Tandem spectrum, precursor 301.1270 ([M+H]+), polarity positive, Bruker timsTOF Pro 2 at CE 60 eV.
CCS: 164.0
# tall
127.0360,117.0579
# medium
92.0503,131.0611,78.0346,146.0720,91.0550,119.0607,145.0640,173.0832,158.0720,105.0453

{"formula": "C16H14F2N4", "smiles": "Fc1cccc(F)c1CNCc1ccc(-n2cccn2)nc1"}
